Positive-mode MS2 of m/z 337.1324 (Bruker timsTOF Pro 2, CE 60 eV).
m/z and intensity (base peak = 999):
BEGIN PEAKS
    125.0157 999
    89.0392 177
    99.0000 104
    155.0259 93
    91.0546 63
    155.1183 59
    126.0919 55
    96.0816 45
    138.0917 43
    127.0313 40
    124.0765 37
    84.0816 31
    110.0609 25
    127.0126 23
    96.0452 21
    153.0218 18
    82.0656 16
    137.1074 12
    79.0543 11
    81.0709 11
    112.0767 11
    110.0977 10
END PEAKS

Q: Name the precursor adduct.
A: [M+H]+
Q: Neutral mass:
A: 336.1241
Q: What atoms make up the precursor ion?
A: C17H22ClN2O3+
Q: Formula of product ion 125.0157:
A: C7H6Cl+
Q: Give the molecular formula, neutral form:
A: C17H21ClN2O3
Q: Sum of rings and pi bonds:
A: 8
Q: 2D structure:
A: COc1ccc(Cl)cc1CC(=O)N1CCCC2C(=O)N(C)CC21
